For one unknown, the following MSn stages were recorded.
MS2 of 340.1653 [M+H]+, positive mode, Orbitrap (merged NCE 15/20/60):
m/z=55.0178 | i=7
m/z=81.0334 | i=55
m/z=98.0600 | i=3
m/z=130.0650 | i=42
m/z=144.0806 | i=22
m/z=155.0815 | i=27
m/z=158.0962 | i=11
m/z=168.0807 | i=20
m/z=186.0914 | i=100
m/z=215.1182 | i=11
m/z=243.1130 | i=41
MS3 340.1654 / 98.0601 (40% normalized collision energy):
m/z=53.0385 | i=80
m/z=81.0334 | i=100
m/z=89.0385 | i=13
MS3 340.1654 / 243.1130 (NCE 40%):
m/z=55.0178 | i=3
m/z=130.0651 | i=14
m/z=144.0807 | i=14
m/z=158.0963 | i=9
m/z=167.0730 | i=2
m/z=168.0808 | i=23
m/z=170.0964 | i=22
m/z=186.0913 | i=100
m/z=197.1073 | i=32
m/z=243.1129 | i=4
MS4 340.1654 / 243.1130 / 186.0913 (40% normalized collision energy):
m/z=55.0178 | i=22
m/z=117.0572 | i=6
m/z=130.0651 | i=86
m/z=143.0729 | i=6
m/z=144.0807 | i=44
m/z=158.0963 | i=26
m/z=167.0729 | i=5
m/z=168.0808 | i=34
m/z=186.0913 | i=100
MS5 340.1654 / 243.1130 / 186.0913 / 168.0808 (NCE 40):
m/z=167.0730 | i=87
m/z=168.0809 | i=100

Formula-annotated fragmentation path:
C19H22N3O3+, minus C14H14N2O2 gives C5H8NO+
C19H22N3O3+, minus C5H7NO gives C14H15N2O2+, minus C2H3NO gives C12H12NO+, minus H2O gives C12H10N+
1. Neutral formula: C19H21N3O3
2. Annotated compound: N-({[(furan-2-yl)methyl]carbamoyl}methyl)-4-(1H-indol-3-yl)butanamide
3. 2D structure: c1[nH]c2ccccc2c1CCCC(=O)NCC(=O)NCc1ccco1
